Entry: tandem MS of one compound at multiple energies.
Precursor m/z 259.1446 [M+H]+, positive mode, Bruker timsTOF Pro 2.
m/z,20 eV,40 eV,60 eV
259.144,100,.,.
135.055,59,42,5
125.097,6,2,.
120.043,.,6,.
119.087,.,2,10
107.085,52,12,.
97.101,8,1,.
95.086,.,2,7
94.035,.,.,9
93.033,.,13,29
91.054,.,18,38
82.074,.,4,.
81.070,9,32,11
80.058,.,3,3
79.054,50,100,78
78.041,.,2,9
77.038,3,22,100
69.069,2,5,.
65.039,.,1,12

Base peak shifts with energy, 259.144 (C15H19N2O2+) first, then 77.038 (C6H5+) at the top of the ramp.
Q: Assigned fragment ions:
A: 135.055 C7H7N2O+, 93.033 C6H5O+, 81.070 C6H9+, 79.054 C6H7+, 77.038 C6H5+, 65.039 C5H5+
Q: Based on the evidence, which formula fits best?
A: C15H18N2O2
Q: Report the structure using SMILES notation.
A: Oc1ccc(-c2noc(CCC3CCCC3)n2)cc1
